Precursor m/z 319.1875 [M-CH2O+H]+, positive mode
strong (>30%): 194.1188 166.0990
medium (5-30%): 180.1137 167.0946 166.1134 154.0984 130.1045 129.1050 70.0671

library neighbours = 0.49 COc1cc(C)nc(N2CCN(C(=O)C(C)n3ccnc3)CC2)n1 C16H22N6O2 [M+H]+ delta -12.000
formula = C16H24N6O3
fragments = 180.1137 C9H14N3O+; 167.0946 C7H11N4O+; 166.0990 C8H12N3O+; 154.0984 C7H12N3O+; 70.0671 C4H8N+
smiles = CCCc1cc(NC(=O)N2CC(OC)CC2c2nc(C)no2)n(C)n1
instrument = Bruker timsTOF Pro 2
collision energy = 20 eV
ccs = 179.8
